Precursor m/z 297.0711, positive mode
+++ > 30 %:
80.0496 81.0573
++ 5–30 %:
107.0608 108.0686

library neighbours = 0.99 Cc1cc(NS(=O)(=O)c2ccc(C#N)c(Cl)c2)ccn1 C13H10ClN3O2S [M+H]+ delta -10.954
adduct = [M+H]+
formula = C13H13FN2O3S
fragments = 108.0686 C6H8N2+, 107.0608 C6H7N2+, 80.0496 C5H6N+
smiles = COc1cc(S(=O)(=O)Nc2ccc(C)nc2)ccc1F
name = 4-fluoro-3-methoxy-N-(6-methylpyridin-3-yl)benzene-1-sulfonamide
instrument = Bruker timsTOF Pro 2
collision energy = 60 eV
ccs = 168.4
